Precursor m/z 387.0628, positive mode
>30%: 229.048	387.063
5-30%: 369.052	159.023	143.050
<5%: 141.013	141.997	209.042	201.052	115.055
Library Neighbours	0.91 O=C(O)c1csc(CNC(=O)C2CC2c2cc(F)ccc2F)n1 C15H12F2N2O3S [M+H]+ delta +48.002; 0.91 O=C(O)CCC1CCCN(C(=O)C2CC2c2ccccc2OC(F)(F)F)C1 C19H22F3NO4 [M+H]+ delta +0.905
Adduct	[M+H]+
Formula	C16H13F3N2O4S
Neutral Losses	H2O (water) to 369.052
Rdbe	10
Smiles	O=C(O)c1csc(CNC(=O)C2CC2c2ccccc2OC(F)(F)F)n1
Instrument	Bruker timsTOF Pro 2
Collision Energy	20 eV
Ccs	177.4
